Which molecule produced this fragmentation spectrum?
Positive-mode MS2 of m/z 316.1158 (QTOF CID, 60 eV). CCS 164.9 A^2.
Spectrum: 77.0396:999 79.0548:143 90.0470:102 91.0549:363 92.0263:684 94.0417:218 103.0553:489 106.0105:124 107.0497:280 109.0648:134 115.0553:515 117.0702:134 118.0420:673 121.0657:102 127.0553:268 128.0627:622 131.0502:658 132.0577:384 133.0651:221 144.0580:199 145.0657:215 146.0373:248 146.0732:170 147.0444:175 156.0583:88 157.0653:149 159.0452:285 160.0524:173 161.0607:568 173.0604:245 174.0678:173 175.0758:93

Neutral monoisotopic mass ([M+H]+): 316.1158 - 1.0073 = 315.1085 Da
Of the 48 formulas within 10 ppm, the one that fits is C15H16F3NO3 (+0.9 ppm, RDBE 7).
Assigned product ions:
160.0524 C10H8O2+, loss of C5H9F3NO
147.0444 C9H7O2+, loss of C6H10F3NO
133.0651 C9H9O+, loss of C6H8F3NO2
107.0497 C7H7O+, loss of C8H10F3NO2
94.0417 C6H6O+, loss of C9H11F3NO2
Substructures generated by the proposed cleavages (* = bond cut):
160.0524 *C1(*)CCOc2ccc(OC)cc21
107.0497 *c1ccc(OC)cc1*
Note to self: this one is O=C(NCC(F)(F)F)C1CC12CCOc1ccc(OC)cc12, C15H16F3NO3.
